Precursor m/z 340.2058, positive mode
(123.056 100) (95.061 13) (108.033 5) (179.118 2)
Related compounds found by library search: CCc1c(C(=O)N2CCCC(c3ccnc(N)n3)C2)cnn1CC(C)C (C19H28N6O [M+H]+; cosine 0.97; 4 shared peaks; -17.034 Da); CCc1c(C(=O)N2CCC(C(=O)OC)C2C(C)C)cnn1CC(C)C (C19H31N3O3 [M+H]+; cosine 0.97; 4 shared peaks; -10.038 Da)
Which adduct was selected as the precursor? [M+H]+
Candidate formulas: C17H29N3O2S (+1.4 ppm), C16H34ClNO2S (-4.0 ppm), C14H31Cl2N5 (+8.5 ppm); 27 CHNOPSFCl formulas within 10 ppm
Give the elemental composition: C17H29N3O2S
Formula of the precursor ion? C17H30N3O2S+
How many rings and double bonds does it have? 5
SMILES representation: CCc1c(C(=O)N2CCS(=O)C(C)(C)CC2)cnn1CC(C)C
MS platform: Bruker timsTOF Pro 2
Energy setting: 60 eV
Collision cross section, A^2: 183.1
